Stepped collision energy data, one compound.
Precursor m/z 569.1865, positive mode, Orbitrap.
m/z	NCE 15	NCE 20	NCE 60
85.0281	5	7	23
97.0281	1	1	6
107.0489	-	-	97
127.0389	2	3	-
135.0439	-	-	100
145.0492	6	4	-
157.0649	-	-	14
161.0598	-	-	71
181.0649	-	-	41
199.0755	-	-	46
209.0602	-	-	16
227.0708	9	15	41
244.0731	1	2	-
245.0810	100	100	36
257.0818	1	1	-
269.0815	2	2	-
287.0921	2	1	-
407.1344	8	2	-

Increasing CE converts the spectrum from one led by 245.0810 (C14H13O4+) to one led by 135.0439 (C8H7O2+).
{"adduct": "[M+H]+", "formula": "C26H32O14", "class": "Stilbene glycosides", "np_class": "Shikimates and Phenylpropanoids > Stilbenoids > Monomeric stilbenes", "smiles": "C(=Cc1ccc(OC2OC(CO)C(O)C(O)C2O)cc1O)c1cc(O)cc(OC2OC(CO)C(O)C(O)C2O)c1", "name": "Mulberroside A"}
